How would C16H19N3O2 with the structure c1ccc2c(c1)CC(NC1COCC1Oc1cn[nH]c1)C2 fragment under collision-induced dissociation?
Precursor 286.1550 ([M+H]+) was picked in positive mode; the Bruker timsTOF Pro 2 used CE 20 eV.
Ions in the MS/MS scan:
**+++ (above 30% of base peak)** 117.0702 [C9H9+] 286.1555 [C16H20N3O2+]
**++ (5-30%)** 170.0927 [C7H12N3O2+]
**+ (below 5%)** 116.0620 [C9H8+] 133.0890 [C9H11N+] 143.0820 [C6H11N2O2+]
Collision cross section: 167.2
